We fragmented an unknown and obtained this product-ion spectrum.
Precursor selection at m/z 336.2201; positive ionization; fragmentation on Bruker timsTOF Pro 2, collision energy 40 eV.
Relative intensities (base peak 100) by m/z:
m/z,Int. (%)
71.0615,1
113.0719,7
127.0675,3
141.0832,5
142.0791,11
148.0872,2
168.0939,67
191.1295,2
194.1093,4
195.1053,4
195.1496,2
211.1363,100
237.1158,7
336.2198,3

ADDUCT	[M+H]+
FORMULA	C17H26FN5O
SMILES	C1CCCC(NC(=O)N2CCN(c3ncnc(CC)c3F)CC2)C1
NAME	N-cyclohexyl-4-(6-ethyl-5-fluoropyrimidin-4-yl)piperazine-1-carboxamide
